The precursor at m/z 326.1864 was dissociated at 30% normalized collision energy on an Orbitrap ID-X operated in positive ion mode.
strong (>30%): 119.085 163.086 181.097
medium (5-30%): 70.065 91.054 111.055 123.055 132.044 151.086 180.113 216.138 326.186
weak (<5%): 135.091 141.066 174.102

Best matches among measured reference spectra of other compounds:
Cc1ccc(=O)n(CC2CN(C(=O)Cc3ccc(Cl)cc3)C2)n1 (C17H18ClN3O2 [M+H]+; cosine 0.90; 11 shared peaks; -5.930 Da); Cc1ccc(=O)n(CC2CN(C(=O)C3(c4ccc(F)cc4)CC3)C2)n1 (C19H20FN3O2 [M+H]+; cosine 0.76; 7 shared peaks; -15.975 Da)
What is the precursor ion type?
[M+H]+
Monoisotopic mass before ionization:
325.1790
Which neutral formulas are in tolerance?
C10H25FN7O2P (0.0 ppm), C19H23N3O2 (+0.3 ppm), C11H25ClFN7O (-0.6 ppm), C12H23N9S (-1.8 ppm); 13 CHNOPSFCl formulas within 5 ppm
Composition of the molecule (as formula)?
C19H23N3O2
Do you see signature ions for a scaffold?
91.054 = benzyl/tropylium
Best-matching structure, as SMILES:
CCC(C(=O)N1CC(Cn2nc(C)ccc2=O)C1)c1ccccc1
